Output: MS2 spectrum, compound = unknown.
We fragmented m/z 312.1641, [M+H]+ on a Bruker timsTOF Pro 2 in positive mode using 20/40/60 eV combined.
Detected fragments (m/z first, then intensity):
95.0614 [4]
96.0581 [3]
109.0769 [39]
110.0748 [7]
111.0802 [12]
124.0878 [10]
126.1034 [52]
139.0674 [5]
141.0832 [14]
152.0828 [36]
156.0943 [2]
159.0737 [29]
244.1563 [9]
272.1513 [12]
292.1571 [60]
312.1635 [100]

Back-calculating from [M+H]+, 312.1641 - 1.0073 yields a neutral mass of 311.1568 Da.
10 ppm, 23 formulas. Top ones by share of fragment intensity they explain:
C11H20F3N5O2 -0.3 ppm, 78%
C14H19F2N5O +3.4 ppm, 92%
C17H18FN5 +7.1 ppm, 70%
C9H22FN7O2S +9.2 ppm, 71%
The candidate C14H19F2N5O wins on explained fragment intensity; error +3.4 ppm, RDBE 7.
My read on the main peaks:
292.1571 C14H19FN5O+, loss of hydrogen fluoride (FH)
272.1513 C14H18N5O+, loss of F2H2
159.0737 C7H9F2N2+, loss of C7H11N3O
152.0828 C7H10N3O+, loss of C7H10F2N2
126.1034 C6H12N3+, loss of C8H8F2N2O
Explained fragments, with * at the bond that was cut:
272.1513 *C(*)n1nc(C)c(CC(=O)Nc2c(C)c(C)nn2C)c1C
159.0737 *Cc1c(C)nn(C(F)F)c1C
152.0828 *C(=O)Nc1c(C)c(C)nn1C
126.1034 *Nc1c(C)c(C)nn1C
This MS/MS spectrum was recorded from Cc1nn(C)c(NC(=O)Cc2c(C)nn(C(F)F)c2C)c1C, which has the formula C14H19F2N5O.
